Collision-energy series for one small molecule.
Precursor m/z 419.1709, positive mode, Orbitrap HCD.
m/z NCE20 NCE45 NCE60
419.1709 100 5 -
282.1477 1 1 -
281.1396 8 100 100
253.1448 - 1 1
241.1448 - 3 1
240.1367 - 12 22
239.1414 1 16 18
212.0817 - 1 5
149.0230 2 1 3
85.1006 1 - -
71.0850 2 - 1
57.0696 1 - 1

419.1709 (C23H23N4O4+) rules the low-energy spectrum, and 281.1396 (C16H17N4O+) rules the high-energy one.
Question: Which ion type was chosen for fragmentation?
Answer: [M+H]+
Question: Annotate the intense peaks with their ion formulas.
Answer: 281.1396 C16H17N4O+
Question: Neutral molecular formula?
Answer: C23H22N4O4
Question: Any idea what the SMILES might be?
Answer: C1CCCN1c1ccc(-c2ccc(NC(=O)COc3ccc4c(c3)OCO4)cc2)nn1
